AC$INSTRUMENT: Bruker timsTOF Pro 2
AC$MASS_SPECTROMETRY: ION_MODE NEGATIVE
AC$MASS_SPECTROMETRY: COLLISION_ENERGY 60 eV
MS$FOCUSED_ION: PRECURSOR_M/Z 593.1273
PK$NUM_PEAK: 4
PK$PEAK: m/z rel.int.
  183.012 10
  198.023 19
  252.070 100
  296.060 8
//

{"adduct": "[2M-H]-", "formula": "C13H15NO5S", "groups": "carboxylic acid; sulfonamide; benzene ring; pyrrolidine", "smiles": "O=C(O)C1CCN(S(=O)(=O)c2ccc3c(c2)CCO3)C1"}
